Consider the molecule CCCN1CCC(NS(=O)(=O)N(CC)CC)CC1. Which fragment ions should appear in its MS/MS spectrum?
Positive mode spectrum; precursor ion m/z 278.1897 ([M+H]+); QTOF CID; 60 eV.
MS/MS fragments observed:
70.0657	5
71.0608	31
72.0823	2
80.0495	6
82.0655	20
84.0814	48
85.0768	8
96.0813	19
98.0971	30
113.1076	100
124.1129	11
126.1283	26
141.1402	2
163.0546	3
CCS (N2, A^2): 160.6
